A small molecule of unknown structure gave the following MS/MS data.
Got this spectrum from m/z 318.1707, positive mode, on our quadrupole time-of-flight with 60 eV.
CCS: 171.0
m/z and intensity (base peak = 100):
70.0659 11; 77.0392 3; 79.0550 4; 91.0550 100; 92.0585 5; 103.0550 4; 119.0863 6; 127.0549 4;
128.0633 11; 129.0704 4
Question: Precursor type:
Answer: [M+H]+
Question: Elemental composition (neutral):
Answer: C18H23NO4
Question: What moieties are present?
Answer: ester; amide; alcohol; methoxy; benzene ring; pyrrolidine
Question: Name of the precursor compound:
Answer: methyl 2-{1-[(1s,3s)-3-hydroxy-1-phenylcyclobutanecarbonyl]pyrrolidin-2-yl}acetate
Question: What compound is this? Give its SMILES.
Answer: COC(=O)CC1CCCN1C(=O)C1(c2ccccc2)CC(O)C1
